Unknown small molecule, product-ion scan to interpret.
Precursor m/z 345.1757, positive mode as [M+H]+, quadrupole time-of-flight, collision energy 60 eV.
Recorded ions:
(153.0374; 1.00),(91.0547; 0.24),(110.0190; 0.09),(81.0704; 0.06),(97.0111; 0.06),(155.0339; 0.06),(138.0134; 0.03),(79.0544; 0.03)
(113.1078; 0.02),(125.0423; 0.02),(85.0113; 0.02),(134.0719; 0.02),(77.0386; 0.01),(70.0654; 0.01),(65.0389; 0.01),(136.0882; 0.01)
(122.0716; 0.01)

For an [M+H]+ ion, the uncharged species has mass 345.1757 - 1.0073 = 344.1684 Da.
Taking C18H24N4OS from the 49 candidates at 10 ppm (+3.9 ppm error, RDBE 9).
MS2 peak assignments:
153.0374 C8H9OS+, loss of C10H16N4
110.0190 C6H6S+, loss of C12H19N4O
97.0111 C5H5S+, loss of C13H20N4O
It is 1-(4-ethyl-5-methylthiophene-2-carbonyl)-4-(6-methylpyridazin-3-yl)-1,4-diazepane, C18H24N4OS; SMILES string CCc1cc(C(=O)N2CCCN(c3ccc(C)nn3)CC2)sc1C.
